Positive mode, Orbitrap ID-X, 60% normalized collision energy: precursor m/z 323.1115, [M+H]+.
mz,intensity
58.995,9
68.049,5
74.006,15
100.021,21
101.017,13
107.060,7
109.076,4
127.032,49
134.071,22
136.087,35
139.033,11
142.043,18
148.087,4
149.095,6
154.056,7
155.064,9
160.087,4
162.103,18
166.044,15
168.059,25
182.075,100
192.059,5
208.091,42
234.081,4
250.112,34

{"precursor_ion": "C13H19N6S2+", "formula": "C13H18N6S2", "groups": "aniline nitrogen, thioether, piperazine, pyrimidine", "name": "4-methyl-6-[4-(3-methyl-1,2,4-thiadiazol-5-yl)piperazin-1-yl]-2-(methylsulfanyl)pyrimidine", "smiles": "CSc1nc(C)cc(N2CCN(c3nc(C)ns3)CC2)n1"}
